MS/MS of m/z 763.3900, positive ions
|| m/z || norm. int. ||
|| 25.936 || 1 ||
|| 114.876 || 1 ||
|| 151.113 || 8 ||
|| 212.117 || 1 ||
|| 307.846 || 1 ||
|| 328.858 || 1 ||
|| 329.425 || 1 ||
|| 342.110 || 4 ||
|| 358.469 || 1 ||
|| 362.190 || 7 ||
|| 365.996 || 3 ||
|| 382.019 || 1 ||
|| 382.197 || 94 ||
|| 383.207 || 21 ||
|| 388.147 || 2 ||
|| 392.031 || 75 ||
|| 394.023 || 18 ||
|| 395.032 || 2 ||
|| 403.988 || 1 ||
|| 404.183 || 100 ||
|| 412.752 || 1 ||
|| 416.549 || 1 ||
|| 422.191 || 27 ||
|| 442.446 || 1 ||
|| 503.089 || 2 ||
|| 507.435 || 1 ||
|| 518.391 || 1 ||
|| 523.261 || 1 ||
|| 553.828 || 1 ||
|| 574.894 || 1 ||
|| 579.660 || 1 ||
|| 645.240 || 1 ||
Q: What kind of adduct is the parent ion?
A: [2M+H]+
Q: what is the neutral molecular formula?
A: C21H26F3NO2
Q: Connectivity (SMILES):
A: CN(Cc1ccccc1C(F)(F)F)C(=O)CC12CC3CC(CC(O)(C3)C1)C2
Q: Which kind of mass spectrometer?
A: Bruker timsTOF Pro 2
Q: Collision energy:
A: stepped 20/40/60 eV
Q: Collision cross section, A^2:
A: 249.6
